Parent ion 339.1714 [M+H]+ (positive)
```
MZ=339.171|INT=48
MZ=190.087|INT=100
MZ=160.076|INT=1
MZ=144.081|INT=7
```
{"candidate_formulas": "C20H22N2O3 (+3.2 ppm), C15H28FO5P (-5.1 ppm), C14H23N6O2P (+6.2 ppm); 44 CHNOPSFCl formulas within 10 ppm", "formula": "C20H22N2O3", "smiles": "O=C(c1ccccc1N1CCOCC1)N1CCOc2ccccc2C1", "instrument": "Bruker timsTOF Pro 2", "collision_energy": "20 eV", "ccs": "170.9"}
